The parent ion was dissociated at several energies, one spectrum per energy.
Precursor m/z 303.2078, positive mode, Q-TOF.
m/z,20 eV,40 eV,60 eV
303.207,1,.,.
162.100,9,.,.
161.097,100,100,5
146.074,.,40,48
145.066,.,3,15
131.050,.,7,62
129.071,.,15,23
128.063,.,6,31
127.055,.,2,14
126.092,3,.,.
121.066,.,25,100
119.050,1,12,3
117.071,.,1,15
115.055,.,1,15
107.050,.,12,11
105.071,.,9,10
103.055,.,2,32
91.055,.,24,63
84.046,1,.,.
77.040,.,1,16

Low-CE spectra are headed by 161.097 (C11H13O+); high-CE spectra are headed by 121.066 (C8H9O+).
- Anyone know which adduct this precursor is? [M+H]+
- Dominant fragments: 161.097 C11H13O+; 146.074 C10H10O+; 145.066 C10H9O+; 131.050 C9H7O+; 129.071 C10H9+; 128.063 C10H8+; 127.055 C10H7+; 121.066 C8H9O+
- Formula: C18H26N2O2
- In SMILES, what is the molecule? CC(C)N(C(=O)NC(c1ccc(OC)cc1)C1CC1)C1CC1
